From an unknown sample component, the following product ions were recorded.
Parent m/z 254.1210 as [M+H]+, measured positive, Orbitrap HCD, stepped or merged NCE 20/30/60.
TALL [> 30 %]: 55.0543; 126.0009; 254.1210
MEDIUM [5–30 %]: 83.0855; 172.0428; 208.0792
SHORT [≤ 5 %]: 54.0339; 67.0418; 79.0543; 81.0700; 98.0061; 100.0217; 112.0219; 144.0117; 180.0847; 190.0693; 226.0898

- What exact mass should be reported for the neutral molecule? 253.1136
- Formula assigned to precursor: C13H20NO2S+
- Propose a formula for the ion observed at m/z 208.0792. C11H14NOS+
- Precursor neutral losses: C2H6O (ethanol) to 208.0792
- What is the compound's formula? C13H19NO2S
- Compute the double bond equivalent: 5
- Any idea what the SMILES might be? CCOC(=O)c1c(C2CCCCC2)csc1N
